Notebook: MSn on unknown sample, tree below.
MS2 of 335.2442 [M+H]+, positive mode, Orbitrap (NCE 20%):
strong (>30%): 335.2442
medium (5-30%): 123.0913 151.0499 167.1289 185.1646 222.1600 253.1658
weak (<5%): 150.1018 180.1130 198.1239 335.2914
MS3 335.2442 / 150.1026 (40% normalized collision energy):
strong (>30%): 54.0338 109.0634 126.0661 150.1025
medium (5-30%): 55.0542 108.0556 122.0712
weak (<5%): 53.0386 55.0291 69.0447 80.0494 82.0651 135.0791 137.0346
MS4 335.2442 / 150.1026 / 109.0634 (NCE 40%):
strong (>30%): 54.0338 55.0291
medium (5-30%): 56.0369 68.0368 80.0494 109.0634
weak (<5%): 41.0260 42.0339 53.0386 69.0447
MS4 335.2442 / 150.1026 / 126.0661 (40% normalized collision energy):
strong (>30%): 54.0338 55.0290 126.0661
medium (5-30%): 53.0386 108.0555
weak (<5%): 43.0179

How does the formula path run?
C18H31N4O2+, minus C10H19NO2 gives C8H12N3+, minus C3H5 gives C5H7N3+
Formula: C18H30N4O2
Smiles: CCC(OC1CCCCC1)C(=O)NC(C)c1nnc2n1CCCC2
